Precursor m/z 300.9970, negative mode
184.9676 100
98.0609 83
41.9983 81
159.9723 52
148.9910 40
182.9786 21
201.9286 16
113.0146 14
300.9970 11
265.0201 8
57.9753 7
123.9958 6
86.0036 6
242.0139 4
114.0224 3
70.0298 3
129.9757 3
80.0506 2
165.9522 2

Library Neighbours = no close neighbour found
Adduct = [M-H]-
Formula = C12H12Cl2N2OS
Fragments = 201.9286 C7H2Cl2NS-; 182.9786 C7H4ClN2S-; 159.9723 C6H4Cl2N-; 98.0609 C5H8NO-; 41.9983 CNO-
Diagnostic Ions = 41.9983 = cyanate
Groups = amide, aniline nitrogen, benzene ring, aryl chloride
Name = N-[(2,4-dichlorophenyl)carbamothioyl]cyclobutanecarboxamide
Smiles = O=C(NC(=S)Nc1ccc(Cl)cc1Cl)C1CCC1
Instrument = Orbitrap ID-X, MSn scans merged into one pseudo-MS2
Collision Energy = merged NCE 20/30/40/60
